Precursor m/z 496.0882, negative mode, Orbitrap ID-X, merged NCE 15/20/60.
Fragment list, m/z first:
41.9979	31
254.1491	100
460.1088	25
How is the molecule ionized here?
[M+Cl]-
Possible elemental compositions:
C19H25ClFN3O5S (+0.1 ppm), C21H26Cl2FNO5 (+3.5 ppm), C17H30ClFNO6PS (-3.5 ppm), C18H14F3N9O3 (+3.5 ppm), C21H19N9S2 (-3.7 ppm); 163 CHNOPSFCl formulas within 5 ppm
Which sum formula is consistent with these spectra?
C19H25ClFN3O5S
Peak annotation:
41.9979 CNO-
Any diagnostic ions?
41.9979 = cyanate
Double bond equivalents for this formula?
8
Which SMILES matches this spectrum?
CCC(C)C(NC(=O)OC(C)(C)C)c1nnc(S(=O)(=O)Cc2c(F)cccc2Cl)o1
